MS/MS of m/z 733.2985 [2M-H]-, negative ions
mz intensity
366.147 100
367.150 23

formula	C20H21N3O4
fragments	366.147 C20H20N3O4-
instrument	Bruker timsTOF Pro 2
collision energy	20/40/60 eV combined
ccs	257.0
